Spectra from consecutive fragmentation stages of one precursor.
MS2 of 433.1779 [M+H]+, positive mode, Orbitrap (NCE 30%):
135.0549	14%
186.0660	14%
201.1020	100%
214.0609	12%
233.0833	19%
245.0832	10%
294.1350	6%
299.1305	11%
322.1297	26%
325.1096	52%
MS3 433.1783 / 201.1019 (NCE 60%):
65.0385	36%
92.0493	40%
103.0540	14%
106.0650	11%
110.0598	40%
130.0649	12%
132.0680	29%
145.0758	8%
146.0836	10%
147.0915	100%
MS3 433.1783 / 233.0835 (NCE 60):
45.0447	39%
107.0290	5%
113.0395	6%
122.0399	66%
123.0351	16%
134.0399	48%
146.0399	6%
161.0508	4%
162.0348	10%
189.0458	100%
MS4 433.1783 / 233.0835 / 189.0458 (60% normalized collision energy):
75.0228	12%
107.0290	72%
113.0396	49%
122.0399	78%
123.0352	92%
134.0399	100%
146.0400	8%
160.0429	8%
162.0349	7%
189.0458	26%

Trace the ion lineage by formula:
C23H22FN6O2+, minus C11H9FN4O gives C12H13N2O+
formula	C23H21FN6O2
smiles	Cc1cccc(NC(=O)C2CCCN(c3ncnc4onc(-c5ccc(F)cc5)c34)C2)n1
